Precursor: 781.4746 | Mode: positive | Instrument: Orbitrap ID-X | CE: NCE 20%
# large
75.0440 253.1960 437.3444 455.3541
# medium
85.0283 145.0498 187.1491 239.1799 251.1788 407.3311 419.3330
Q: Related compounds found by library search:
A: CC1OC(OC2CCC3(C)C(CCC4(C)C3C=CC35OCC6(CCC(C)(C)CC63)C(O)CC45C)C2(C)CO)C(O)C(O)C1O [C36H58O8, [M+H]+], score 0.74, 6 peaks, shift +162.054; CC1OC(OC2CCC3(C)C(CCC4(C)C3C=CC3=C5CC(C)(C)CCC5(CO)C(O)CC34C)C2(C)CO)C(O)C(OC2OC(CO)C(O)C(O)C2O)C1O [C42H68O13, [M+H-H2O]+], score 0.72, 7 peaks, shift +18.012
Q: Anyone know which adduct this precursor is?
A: [M+H]+
Q: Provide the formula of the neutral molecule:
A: C42H68O13
Q: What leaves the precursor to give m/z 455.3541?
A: C12H22O10
Q: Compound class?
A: Lipids and lipid-like molecules > Prenol lipids > Terpene glycosides
Q: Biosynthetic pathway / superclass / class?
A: Terpenoids > Triterpenoids
Q: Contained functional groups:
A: alcohol, glycoside
Q: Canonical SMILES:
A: CC1OC(OC2CCC3(C)C(CCC4(C)C3C=CC35OCC6(CCC(C)(C)CC63)C(O)CC45C)C2(C)CO)C(O)C(OC2OC(CO)C(O)C(O)C2O)C1O
Q: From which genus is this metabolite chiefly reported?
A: Bupleurum
